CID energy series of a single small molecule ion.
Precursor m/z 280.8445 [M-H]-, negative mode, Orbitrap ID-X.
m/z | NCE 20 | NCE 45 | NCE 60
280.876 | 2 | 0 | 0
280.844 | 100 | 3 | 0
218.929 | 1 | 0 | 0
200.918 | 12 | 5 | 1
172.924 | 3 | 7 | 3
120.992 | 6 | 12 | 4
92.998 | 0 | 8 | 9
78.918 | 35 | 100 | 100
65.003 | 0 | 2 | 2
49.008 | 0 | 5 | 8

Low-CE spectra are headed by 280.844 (C6H3Br2O3-); high-CE spectra are headed by 78.918 (Br-).
Candidate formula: C6H4Br2O3
Which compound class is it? Phenols
In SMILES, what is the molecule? c1(O)cc(O)c(Br)c(O)c1Br
Which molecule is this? 2,4-dibromobenzene-1,3,5-triol
